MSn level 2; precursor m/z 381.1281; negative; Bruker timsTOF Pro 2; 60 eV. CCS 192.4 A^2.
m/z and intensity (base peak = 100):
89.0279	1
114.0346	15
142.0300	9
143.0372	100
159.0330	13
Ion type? [M-H]-
Predicted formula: C21H22N2O3S
Identify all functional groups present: sulfonamide, benzene ring, pyridine, piperidine
Putative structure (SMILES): O=c1ccc2cc(S(=O)(=O)N3CCCCC3Cc3ccccc3)ccc2[nH]1
Best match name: 6-[(2-benzylpiperidin-1-yl)sulfonyl]-1,2-dihydroquinolin-2-one
